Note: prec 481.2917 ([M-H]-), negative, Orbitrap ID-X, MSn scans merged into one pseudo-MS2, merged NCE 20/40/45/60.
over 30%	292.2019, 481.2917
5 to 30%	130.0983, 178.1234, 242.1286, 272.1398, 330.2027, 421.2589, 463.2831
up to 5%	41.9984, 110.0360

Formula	C26H38N6O3
Precursor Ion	C26H37N6O3-
Class	Amino acids, peptides, and analogues
Smiles	NC(=O)C(Cc1ccccc1)NC(=O)C(CCCN=C(N)N)NC(=O)C12CC3CC(CC(C3)C1)C2
